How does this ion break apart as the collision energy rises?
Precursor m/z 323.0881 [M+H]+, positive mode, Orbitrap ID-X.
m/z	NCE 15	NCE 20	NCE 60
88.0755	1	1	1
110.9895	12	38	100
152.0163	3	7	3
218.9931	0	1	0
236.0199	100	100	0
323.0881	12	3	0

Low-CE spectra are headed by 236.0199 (C11H10NOS2+); high-CE spectra are headed by 110.9895 (C5H3OS+).
Write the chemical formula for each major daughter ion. 236.0199 C11H10NOS2+, 110.9895 C5H3OS+
Assigned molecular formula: C15H18N2O2S2
Structure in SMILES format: O=C(NCC(c1cccs1)N1CCOCC1)c1cccs1
